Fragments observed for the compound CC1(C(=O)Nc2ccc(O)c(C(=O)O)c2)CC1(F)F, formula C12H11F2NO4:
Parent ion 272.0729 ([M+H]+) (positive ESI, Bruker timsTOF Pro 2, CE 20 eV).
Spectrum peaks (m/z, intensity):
234.0569 100
224.0723 61
206.0619 58
254.0628 41
272.0729 32
222.0763 15
252.0674 13
204.0659 6
186.0537 5
119.0316 5
192.0459 4
CCS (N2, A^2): 158.6
